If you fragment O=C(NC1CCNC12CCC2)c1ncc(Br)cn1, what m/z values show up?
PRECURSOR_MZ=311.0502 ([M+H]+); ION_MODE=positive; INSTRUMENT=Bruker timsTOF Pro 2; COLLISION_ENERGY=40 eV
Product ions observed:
peakList = {110.097: 100, 82.065: 31, 81.070: 25, 184.934: 24, 201.961: 16, 156.940: 15, 93.071: 8, 77.039: 5, 108.082: 4, 79.054: 4, 68.049: 3, 183.949: 3, 91.054: 3, 278.009: 2, 69.069: 2}
